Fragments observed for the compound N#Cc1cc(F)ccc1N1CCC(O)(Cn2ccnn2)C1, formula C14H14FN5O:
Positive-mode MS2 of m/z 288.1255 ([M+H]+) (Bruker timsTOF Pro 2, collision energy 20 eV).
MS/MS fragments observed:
```
149.052	35 C8H6FN2+
174.072	20 C11H9FN+
177.083	17 C10H10FN2+
189.083	18 C11H10FN2+
201.084	100 C12H10FN2+
202.067	15 C12H9FNO+
219.094	16 C12H12FN2O+
288.127	29 C14H15FN5O+
```
Ion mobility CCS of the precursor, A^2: 162.3
